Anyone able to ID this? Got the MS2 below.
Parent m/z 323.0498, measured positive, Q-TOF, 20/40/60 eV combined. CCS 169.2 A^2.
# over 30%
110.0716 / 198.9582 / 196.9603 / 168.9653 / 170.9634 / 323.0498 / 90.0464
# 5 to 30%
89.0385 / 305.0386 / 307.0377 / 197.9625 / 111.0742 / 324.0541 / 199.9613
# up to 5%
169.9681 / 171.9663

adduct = [M+H]+
neutral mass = 322.0429
precursor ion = C13H16BrN4O+
fragments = 305.0386 C13H14BrN4+, 196.9603 C8H6BrO+, 168.9653 C7H6Br+, 110.0716 C5H8N3+, 90.0464 C7H6+, 89.0385 C7H5+
neutral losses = H2O (water) to 305.0386
formula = C13H15BrN4O
rdbe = 8
groups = amide, benzene ring, aryl bromide
smiles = Cc1cc(Br)ccc1C(=O)NCCc1nncn1C
